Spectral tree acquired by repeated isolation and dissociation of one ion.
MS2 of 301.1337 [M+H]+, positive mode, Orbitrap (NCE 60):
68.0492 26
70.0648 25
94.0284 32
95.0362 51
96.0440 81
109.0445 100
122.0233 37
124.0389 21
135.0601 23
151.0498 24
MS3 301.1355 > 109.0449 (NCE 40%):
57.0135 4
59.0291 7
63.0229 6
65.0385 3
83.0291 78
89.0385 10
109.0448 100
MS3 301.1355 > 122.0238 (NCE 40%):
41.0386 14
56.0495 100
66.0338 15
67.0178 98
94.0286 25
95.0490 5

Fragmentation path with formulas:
C17H18FN2O2+ -(C10H12N2O2)-> C7H6F+
C17H18FN2O2+ -(C11H14FN)-> C6H4NO2+
1. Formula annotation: C17H17FN2O2
2. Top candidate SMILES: O=C(c1cc[nH]c(=O)c1)N1CCC(Cc2ccc(F)cc2)C1
